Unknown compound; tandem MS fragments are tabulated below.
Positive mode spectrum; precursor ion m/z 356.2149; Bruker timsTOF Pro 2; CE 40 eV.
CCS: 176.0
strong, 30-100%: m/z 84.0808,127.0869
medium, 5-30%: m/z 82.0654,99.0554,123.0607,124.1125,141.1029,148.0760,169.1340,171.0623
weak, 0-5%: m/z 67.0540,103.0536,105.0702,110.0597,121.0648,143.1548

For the [M+H]+ case the neutral comes to 356.2149 - 1.0073 = 355.2076 Da.
Candidates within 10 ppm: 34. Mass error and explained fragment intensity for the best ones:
C13H25N9O3 -1.2 ppm, 88%
C18H27F2N3O2 +1.4 ppm, 98%
C21H26FN3O +4.6 ppm, 91%
C18H30FN3OS -4.9 ppm, 91%
C18H27F2N3O2 (+1.4 ppm, RDBE 6) gives the best fit to the product ions.
Peak-by-peak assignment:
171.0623 C9H9F2O+, loss of C9H19N3O
141.1029 C7H13N2O+, loss of C11H15F2NO
127.0869 C6H11N2O+, loss of C12H17F2NO
123.0607 C8H8F+, loss of C10H20FN3O2
84.0808 C5H10N+, loss of C13H18F2N2O2; tetrahydropyridinium (piperidine type)
Q: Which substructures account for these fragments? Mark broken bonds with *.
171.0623 *Cc1cc(C)ccc1OC(F)F
141.1029 *CNC(=O)N1CCC(*)CC1
What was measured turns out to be FC(F)Oc1ccc(C)cc1CNC(=O)N1CCC(NC(C)C)CC1, i.e. C18H27F2N3O2.
